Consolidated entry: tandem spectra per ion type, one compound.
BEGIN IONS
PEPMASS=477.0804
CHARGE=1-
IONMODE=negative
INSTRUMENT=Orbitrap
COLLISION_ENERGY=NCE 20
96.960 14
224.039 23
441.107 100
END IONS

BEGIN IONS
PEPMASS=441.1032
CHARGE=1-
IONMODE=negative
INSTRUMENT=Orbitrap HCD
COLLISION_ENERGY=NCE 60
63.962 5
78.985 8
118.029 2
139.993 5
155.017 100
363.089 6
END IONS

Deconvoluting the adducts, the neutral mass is 442.1110 from 477.0804 as [M+Cl]-; 442.1105 from 441.1032 as [M-H]-.
{"formula": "C21H19FN4O4S", "fragments": "from the [M+Cl]- precursor, 96.960 HO4S-", "smiles": "c1cccc(F)c1-n1ccc(CN2C(=O)NC(C)(c3ccc(S(C)(=O)=O)cc3)C2=O)n1"}
